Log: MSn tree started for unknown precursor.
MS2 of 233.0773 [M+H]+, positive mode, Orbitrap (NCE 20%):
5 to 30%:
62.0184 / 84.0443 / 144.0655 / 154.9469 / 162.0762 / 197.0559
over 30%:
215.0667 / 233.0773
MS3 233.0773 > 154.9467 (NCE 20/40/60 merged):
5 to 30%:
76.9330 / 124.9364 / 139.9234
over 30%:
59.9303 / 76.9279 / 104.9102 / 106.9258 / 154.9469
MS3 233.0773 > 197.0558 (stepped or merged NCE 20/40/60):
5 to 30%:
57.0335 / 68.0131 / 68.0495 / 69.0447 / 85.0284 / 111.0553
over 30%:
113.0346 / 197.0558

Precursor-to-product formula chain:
C8H13N2O6+ -(H4O2)-> C8H9N2O4+
Chemical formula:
C8H12N2O6
Structural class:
Carboxylic acids and derivatives / Amino acids, peptides, and analogues
What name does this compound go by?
kifunensine
Predicted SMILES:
O=C1NC2C(O)C(O)C(O)C(CO)N2C1=O
In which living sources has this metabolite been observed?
Kitasatospora kifunensis
